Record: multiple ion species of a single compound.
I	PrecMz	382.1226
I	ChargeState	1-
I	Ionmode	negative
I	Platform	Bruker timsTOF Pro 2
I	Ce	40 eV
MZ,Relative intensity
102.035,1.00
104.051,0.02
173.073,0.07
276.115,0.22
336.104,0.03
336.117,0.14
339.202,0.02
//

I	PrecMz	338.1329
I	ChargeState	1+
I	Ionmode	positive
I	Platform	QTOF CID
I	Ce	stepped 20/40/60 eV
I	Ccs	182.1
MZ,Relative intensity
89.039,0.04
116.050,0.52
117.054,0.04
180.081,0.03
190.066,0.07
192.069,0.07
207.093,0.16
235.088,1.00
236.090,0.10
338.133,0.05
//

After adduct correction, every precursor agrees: 337.1244 from 382.1226 as [M+HCOO]-, 337.1256 from 338.1329 as [M+H]+.
Formula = C19H19N3OS
Fragments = from the [M+H]+ precursor, 235.088 C15H11N2O+, 207.093 C14H11N2+, 192.069 C13H8N2+, 190.066 C14H8N+, 116.050 C8H6N+
Smiles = c1(CNc2cccc(C(=O)N3CCSCC3)c2)ccc(C#N)cc1
